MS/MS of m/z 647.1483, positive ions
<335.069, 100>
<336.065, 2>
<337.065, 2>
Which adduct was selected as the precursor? [2M+Na]+. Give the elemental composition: C14H12N6OS. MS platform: Bruker timsTOF Pro 2. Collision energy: 20/40/60 eV combined. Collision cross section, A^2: 254.3.
